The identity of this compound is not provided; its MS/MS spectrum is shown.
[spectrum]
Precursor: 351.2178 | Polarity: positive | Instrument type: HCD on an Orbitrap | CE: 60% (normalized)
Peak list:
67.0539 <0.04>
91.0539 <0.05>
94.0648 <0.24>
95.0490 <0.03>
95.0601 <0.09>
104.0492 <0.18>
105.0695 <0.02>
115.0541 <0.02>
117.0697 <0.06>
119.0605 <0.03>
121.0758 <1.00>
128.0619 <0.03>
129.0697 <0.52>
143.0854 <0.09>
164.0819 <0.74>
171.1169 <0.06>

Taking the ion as [M+H]+, the neutral mass is 351.2178 - 1.0073 = 350.2105 Da.
Mass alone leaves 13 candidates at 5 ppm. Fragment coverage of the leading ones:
C21H26N4O -0.4 ppm, 100%
C11H24F2N10O +0.7 ppm, 49%
C16H26F4N4 +3.3 ppm, 46%
C18H27FN4O2 -3.7 ppm, 100%
C14H23FN10 +4.0 ppm, 76%
Tied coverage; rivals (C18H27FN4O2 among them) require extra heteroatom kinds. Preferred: C21H26N4O, -0.4 ppm, RDBE 11.
Breaking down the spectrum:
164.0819 C8H10N3O+, loss of C13H17N
129.0697 C10H9+, loss of C11H18N4O
121.0758 C7H9N2+, loss of C14H18N2O
104.0492 C7H6N+, loss of C14H21N3O
94.0648 C6H8N+, loss of C15H19N3O
Cleaved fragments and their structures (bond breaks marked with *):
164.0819 *C(=O)NC1CCc2nc[nH]c2C1
121.0758 *C1CCc2nc[nH]c2C1
Confirmed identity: 1-(4,5,6,7-tetrahydro-1H-1,3-benzodiazol-5-yl)-3-{tricyclo[8.2.1.0,3,8]trideca-3,5,7-trien-13-yl}urea, C21H26N4O, O=C(NC1CCc2nc[nH]c2C1)NC1C2CCC1Cc1ccccc1C2
